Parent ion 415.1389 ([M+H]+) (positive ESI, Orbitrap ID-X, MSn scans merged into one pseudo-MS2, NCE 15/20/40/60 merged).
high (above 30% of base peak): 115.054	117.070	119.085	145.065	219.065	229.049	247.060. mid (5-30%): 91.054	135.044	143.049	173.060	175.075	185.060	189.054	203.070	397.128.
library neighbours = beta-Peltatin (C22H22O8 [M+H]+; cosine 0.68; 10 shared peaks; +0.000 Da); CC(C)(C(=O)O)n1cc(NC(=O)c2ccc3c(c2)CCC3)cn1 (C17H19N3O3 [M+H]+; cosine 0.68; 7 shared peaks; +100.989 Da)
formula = C22H22O8
precursor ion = C22H23O8+
smiles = COc1cc(C2c3cc4c(cc3C(O)C3COC(=O)C23)OCO4)cc(OC)c1OC
name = podophyllotoxin
main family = Berberidaceae
